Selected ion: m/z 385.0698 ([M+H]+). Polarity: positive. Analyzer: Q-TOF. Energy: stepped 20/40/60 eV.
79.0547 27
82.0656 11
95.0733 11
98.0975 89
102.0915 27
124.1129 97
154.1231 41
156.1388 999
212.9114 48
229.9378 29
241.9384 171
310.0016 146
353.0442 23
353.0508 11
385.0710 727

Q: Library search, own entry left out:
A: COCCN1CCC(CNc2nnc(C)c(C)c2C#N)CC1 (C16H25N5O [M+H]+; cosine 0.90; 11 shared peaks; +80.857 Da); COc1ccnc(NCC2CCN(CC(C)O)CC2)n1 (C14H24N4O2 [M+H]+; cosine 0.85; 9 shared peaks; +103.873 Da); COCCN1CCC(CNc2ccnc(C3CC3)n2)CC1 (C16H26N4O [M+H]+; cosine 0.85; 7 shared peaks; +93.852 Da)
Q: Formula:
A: C15H21BrN4OS
Q: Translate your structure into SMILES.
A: COCCN1CCC(CNc2ncnc3cc(Br)sc23)CC1
